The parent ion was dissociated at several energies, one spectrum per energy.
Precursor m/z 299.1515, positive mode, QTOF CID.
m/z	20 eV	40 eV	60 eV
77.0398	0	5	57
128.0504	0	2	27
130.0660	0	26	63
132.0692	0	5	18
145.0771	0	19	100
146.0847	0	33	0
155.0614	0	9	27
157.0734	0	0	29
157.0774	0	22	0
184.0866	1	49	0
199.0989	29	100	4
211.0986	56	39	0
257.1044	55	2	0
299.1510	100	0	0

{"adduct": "[M+H]+", "fragments": "257.1044 C13H13N4O2+, 211.0986 C12H11N4+, 199.0989 C11H11N4+, 184.0866 C11H10N3+, 157.0774 C10H9N2+, 155.0614 C10H7N2+, 77.0398 C6H5+", "formula": "C16H18N4O2", "smiles": "CC(C)OCC(=O)Nc1c(C)c(C#N)nn1-c1ccccc1"}
